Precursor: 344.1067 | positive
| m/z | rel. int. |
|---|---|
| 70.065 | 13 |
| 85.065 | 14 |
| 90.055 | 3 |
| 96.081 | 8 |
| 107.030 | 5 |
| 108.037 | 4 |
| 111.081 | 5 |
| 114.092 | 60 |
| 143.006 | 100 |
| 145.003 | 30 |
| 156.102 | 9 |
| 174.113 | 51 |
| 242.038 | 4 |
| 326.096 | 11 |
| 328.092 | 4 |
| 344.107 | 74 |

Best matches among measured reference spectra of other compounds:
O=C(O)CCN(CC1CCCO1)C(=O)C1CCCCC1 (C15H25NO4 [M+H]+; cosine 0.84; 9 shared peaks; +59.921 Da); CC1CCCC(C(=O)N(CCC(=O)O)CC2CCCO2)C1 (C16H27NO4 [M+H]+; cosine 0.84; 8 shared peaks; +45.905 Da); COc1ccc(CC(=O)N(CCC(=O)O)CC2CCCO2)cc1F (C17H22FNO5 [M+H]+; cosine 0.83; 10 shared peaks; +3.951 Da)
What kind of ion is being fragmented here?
[M+H]+
Mass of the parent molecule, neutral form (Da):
343.0987
Proposed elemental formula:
C16H19ClFNO4
Top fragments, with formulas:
174.113 C8H16NO3+; 143.006 C7H5ClF+; 114.092 C6H12NO+; 85.065 C5H9O+; 70.065 C4H8N+
Which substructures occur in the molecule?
carboxylic acid, amide, benzene ring, aryl fluoride, aryl chloride
Putative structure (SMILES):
O=C(O)CCN(CC1CCCO1)C(=O)Cc1c(F)cccc1Cl
Which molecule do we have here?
3-[2-(2-chloro-6-fluorophenyl)-N-[(oxolan-2-yl)methyl]acetamido]propanoic acid
Instrument:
Bruker timsTOF Pro 2
CE:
stepped 20/40/60 eV
CCS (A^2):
172.7
